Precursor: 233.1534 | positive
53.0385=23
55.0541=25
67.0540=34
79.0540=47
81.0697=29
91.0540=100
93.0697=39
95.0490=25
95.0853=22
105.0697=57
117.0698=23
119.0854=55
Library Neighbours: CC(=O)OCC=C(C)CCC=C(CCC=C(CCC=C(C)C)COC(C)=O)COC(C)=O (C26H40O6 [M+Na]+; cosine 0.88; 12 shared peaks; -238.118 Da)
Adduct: [M+H-H2O]+
Formula: C15H22O3
Smiles: C=CC(C)(O)CCC=C(C)C1CC=C(C)C(=O)O1
Instrument: Orbitrap ID-X
Collision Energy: 60% (normalized)
